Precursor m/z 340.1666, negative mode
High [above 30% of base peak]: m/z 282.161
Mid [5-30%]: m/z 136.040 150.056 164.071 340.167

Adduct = [M-H]-
Neutral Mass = 341.1739
Formula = C19H23N3O3
Fragments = 282.161 C17H20N3O-; 164.071 C9H10NO2-; 150.056 C8H8NO2-
Groups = amide; benzene ring; pyridine
Name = 6-Methyl-N-[3-(2-m-tolyloxy-acetylamino)-propyl]-nicotinamide
Smiles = Cc1cccc(OCC(=O)NCCCNC(=O)c2ccc(C)nc2)c1
Instrument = Orbitrap ID-X
Collision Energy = 20% (normalized)
